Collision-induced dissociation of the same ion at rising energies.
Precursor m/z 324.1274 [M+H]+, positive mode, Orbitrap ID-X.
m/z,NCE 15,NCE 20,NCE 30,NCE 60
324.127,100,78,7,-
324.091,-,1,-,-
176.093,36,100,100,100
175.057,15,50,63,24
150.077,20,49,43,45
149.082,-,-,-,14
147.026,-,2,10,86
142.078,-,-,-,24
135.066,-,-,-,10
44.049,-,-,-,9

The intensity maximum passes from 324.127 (C17H18N5S+) at low energy to 176.093 (C8H10N5+) at high energy.
1. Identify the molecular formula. C17H17N5S
2. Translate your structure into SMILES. CC(Cc1csc2ccccc12)Nc1ncnc2c1ncn2C
